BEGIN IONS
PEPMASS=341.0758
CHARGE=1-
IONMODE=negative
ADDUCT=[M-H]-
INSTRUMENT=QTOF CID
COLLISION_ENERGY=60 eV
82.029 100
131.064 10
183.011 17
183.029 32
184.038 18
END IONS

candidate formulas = C15H13F3N2O4 (+1.0 ppm), C10H17ClF2N6OS (-3.0 ppm), C15H17Cl2FN4 (+4.8 ppm), C9H15F5N2O6 (-5.7 ppm), C14H21Cl2FO4 (+8.7 ppm); 103 CHNOPSFCl formulas within 10 ppm
formula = C15H13F3N2O4
fragments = 184.038 C9H5F3N-, 82.029 C4H4NO-
smiles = Cc1onc(-c2ccc(C(F)(F)F)cc2)c1C(=O)OC(C)C(N)=O
name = 1-carbamoylethyl 5-methyl-3-[4-(trifluoromethyl)phenyl]-1,2-oxazole-4-carboxylate
